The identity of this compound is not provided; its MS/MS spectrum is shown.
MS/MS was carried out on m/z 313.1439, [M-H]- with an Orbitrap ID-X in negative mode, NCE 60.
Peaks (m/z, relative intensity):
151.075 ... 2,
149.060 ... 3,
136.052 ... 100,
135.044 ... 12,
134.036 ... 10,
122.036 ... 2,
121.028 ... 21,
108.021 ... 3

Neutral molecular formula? C19H22O4. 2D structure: COc1ccc(CCC(=O)O)cc1OCCCc1ccccc1.
